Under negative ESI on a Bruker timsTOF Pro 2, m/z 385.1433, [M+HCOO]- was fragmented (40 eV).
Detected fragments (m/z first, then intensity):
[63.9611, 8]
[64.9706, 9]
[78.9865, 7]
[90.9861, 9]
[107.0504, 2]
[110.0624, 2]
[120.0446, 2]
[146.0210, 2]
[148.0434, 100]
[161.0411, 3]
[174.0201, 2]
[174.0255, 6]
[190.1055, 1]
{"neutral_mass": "340.1457", "precursor_ion": "C17H25N2O6S-", "fragments": "148.0434 C5H10NO2S-, 90.9861 C2H3O2S-, 78.9865 CH3O2S-, 64.9706 HO2S-, 63.9611 O2S-", "formula": "C16H24N2O4S", "rdbe": "6", "groups": "sulfone, methoxy, urea, benzene ring", "smiles": "CCC(NC(=O)NCC1CCS(=O)(=O)C1)c1ccc(OC)cc1", "name": "3-[(1,1-dioxo-1lambda6-thiolan-3-yl)methyl]-1-[1-(4-methoxyphenyl)propyl]urea"}
